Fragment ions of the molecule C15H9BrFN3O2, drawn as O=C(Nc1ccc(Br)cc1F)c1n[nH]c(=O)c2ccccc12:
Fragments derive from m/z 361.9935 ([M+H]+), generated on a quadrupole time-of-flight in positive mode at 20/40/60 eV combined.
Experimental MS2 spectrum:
90.034 | 58 [C6H4N+]; 102.034 | 20; 117.045 | 39 [C7H5N2+]; 130.029 | 40 [C8H4NO+]; 145.040 | 100;
173.035 | 89 [C9H5N2O2+]; 187.951 | 23 [C6H4BrFN+]; 361.994 | 65 [C15H10BrFN3O2+]
